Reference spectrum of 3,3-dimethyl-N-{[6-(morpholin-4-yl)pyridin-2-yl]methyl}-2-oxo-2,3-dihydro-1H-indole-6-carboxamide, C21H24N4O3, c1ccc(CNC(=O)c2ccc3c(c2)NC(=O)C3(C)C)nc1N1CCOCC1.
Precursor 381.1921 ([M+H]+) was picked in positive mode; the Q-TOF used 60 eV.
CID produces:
<105.070, 6>|<106.065, 2> C7H8N+|<115.055, 5> C9H7+|<117.058, 32> C8H7N+|<120.070, 3> C7H8N2+|<130.066, 3> C9H8N+|<131.073, 6> C9H9N+|<132.081, 31> C9H10N+|<133.079, 5>|<145.053, 33>
<160.076, 100> C10H10NO+|<173.048, 12>|<177.103, 2> C10H13N2O+|<188.072, 45> C11H10NO2+
CCS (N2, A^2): 200.2
